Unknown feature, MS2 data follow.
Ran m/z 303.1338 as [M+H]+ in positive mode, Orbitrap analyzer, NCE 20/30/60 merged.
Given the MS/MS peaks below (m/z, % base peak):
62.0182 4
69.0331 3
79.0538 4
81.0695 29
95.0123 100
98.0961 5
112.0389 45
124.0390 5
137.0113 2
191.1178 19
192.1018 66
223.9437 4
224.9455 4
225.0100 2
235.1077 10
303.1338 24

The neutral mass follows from [M+H]+ as 303.1338 - 1.0073 = 302.1265 Da.
There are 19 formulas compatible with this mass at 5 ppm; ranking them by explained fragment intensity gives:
C16H18N2O4 -0.4 ppm, 95%
C11H19ClN6O2 +2.4 ppm, 95%
C10H19N6O3P +3.0 ppm, 95%
C9H15FN8O3 +4.7 ppm, 95%
Rather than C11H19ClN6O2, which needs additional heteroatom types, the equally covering C16H18N2O4 is selected (-0.4 ppm, RDBE 9).
Explained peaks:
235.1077 C12H15N2O3+, loss of C4H4O
192.1018 C11H14NO2+, loss of C5H5NO2
191.1178 C11H15N2O+, loss of C5H4O3
124.0390 C6H6NO2+, loss of C10H13NO2
112.0389 C5H6NO2+, loss of C11H13NO2
95.0123 C5H3O2+, loss of C11H16N2O2
81.0695 C6H9+, loss of C10H10N2O4
Substructure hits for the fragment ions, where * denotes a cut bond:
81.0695 *C1CCCCC1*
This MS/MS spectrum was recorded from O=C(NC1CCCCC1NC(=O)c1ccco1)c1ccco1, which has the formula C16H18N2O4.
